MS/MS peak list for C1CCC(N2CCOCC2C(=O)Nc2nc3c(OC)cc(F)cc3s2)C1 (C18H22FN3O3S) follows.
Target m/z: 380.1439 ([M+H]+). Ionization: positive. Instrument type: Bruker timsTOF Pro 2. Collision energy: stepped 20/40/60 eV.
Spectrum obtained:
86.0608 25 C4H8NO+
154.1234 100 C9H16NO+
380.1445 26 C18H23FN3O3S+
Collision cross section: 191.7
